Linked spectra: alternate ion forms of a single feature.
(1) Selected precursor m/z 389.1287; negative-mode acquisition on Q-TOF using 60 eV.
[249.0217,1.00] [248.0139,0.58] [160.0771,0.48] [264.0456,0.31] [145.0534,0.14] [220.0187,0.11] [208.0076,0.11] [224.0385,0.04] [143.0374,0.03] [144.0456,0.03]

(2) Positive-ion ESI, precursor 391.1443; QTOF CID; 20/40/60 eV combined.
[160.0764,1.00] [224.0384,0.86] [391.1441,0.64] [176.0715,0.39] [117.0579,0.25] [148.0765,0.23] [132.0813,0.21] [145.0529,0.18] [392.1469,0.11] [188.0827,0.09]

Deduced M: 390.1360 from 389.1287 as [M-H]-; 390.1370 from 391.1443 as [M+H]+.
1. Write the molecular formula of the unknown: C18H22N4O4S
2. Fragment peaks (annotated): from the [M+H]+ precursor, 224.0384 C10H10NO3S+, 160.0764 C10H10NO+, 148.0765 C9H10NO+, 132.0813 C9H10N+, 117.0579 C8H7N+
3. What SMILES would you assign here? CC1(C)C(=O)Nc2ccc(S(=O)(=O)Nc3nnc(CC4CCCC4)o3)cc21
